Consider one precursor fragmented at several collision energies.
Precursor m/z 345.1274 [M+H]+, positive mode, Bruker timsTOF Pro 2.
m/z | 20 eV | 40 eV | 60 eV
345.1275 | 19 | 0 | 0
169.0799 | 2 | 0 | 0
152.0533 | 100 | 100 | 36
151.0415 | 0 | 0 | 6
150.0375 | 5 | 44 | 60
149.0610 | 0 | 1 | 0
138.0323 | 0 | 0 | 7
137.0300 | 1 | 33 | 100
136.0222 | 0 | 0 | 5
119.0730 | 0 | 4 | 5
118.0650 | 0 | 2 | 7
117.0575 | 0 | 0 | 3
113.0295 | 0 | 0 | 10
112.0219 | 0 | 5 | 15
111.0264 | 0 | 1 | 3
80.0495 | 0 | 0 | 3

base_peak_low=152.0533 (C8H10NS+); base_peak_high=137.0300 (C7H7NS+)
Q: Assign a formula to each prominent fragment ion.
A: 152.0533 C8H10NS+, 150.0375 C8H8NS+, 137.0300 C7H7NS+, 113.0295 C5H7NS+, 112.0219 C5H6NS+
Q: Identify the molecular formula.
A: C18H20N2O3S
Q: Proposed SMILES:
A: Cc1csc(C(NC(=O)CCc2ccc(C(=O)O)cc2)C2CC2)n1
